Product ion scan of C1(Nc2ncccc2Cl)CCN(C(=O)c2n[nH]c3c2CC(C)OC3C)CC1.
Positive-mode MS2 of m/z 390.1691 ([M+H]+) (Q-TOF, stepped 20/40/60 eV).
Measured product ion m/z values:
mass;Relative;ion
84.082;0.03;C5H10N+
135.056;0.37;C7H7N2O+
179.082;1.00;C9H11N2O2+
208.109;0.08;C10H14N3O2+
212.095;0.03;C10H15ClN3+
262.155;0.32;C14H20N3O2+
307.097;0.02;
390.170;0.57;C19H25ClN5O2+
